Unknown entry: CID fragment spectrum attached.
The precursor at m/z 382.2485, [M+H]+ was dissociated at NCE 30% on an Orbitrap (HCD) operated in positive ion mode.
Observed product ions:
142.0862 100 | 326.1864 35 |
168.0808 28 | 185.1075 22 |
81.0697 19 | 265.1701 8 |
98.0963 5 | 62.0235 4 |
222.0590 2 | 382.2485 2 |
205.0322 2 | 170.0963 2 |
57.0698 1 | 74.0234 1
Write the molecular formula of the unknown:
C23H31N3O2
What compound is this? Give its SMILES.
CC(C)(C)OC(=O)NC1CCC(NCc2cccc(-c3ccncc3)c2)CC1
